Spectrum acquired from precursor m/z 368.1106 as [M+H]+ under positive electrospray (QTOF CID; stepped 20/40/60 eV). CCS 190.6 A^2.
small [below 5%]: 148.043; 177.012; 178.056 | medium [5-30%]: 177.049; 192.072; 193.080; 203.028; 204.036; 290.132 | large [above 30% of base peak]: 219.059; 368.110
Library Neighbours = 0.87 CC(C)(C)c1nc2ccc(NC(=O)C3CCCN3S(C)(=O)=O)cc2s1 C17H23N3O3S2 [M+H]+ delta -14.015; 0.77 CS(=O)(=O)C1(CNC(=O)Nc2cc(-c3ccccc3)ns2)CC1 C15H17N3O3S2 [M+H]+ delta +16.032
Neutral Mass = 367.1024
Candidate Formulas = C16H19ClFN5S (-0.1 ppm), C13H22FN3O4S2 (-0.7 ppm), C16H21N3O3S2 (+2.4 ppm), C9H15F6N7S (+5.3 ppm), C18H19F2NO3S (-5.6 ppm); 112 CHNOPSFCl formulas within 10 ppm
Formula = C16H21N3O3S2
Precursor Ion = C16H22N3O3S2+
Rdbe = 8
Name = 1-methanesulfonyl-N-[2-(propan-2-yl)-1,3-benzothiazol-6-yl]pyrrolidine-2-carboxamide
Smiles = CC(C)c1nc2ccc(NC(=O)C3CCCN3S(C)(=O)=O)cc2s1
